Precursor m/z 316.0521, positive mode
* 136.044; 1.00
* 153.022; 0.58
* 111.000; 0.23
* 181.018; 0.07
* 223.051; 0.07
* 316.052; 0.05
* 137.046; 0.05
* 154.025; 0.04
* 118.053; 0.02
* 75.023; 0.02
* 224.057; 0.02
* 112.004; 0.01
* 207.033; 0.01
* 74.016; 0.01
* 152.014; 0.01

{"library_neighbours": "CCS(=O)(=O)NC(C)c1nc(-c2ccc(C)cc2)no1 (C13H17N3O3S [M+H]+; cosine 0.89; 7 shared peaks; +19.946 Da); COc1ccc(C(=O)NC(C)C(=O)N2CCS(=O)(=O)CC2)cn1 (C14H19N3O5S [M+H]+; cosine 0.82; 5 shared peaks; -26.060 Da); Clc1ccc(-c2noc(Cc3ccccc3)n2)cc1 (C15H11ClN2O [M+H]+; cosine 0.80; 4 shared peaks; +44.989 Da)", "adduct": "[M+H]+", "formula": "C12H14ClN3O3S", "smiles": "S(=O)(=O)(CC)NC(C)c1nc(-c2cccc(Cl)c2)no1", "instrument": "Bruker timsTOF Pro 2", "collision_energy": "stepped 20/40/60 eV", "ccs": "168.3"}
